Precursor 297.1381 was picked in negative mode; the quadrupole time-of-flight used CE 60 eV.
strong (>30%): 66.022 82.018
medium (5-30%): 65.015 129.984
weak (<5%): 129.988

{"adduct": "[M-H]-", "formula": "C13H22N4O2S", "name": "2-({3-ethyl-octahydro-1H-pyrido[1,2-a]pyrazin-2-yl}sulfonyl)-1H-imidazole", "smiles": "CCC1CN2CCCCC2CN1S(=O)(=O)c1ncc[nH]1"}
